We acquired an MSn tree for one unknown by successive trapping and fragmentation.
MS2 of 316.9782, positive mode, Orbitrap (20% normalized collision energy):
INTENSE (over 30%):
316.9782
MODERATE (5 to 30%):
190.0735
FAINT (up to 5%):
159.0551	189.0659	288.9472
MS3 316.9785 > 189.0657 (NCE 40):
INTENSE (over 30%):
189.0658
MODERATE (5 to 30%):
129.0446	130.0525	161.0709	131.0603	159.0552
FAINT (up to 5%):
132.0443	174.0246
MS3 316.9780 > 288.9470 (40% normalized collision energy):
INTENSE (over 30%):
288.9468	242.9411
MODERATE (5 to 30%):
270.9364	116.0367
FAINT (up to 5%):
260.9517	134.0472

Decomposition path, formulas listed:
C10H10IN2O2+ -(HI)-> C10H9N2O2+
C10H10IN2O2+ -(C2H4)-> C8H6IN2O2+
- What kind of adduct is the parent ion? [M+H]+
- Proposed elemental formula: C10H9IN2O2
- Structure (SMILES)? COC(=O)c1ccc2c(I)n(C)nc2c1
